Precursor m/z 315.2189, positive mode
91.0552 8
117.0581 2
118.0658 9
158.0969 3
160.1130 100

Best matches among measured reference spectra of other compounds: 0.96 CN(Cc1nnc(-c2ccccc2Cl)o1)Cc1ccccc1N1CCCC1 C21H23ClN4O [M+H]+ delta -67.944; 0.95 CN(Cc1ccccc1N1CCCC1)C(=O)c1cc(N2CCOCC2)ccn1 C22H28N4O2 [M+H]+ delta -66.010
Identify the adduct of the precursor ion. [M+H]+
Mass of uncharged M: 314.2107
Provide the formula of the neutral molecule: C18H26N4O
Identify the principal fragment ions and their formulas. 160.1130 C11H14N+, 158.0969 C11H12N+, 118.0658 C8H8N+, 91.0552 C7H7+
Which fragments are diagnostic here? 91.0552 = benzyl/tropylium
Which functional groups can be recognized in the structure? tertiary amine; aniline nitrogen; benzene ring; pyrrolidine
Annotation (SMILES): CCc1nnc(C(C)N(C)Cc2ccccc2N2CCCC2)o1
MS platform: Bruker timsTOF Pro 2
Energy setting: stepped 20/40/60 eV
CCS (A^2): 173.4
